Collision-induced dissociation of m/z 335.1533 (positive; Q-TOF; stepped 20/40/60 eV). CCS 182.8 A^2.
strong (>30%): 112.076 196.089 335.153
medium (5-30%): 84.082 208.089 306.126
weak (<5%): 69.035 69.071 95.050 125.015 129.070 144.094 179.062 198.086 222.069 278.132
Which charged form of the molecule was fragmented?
[M+H]+
Molecular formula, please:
C18H23ClN2O2
What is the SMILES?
CC1(C(=O)N2CCC(c3cccc(Cl)c3)CC2)CCC(=O)NC1
Identity:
5-[4-(3-chlorophenyl)piperidine-1-carbonyl]-5-methylpiperidin-2-one
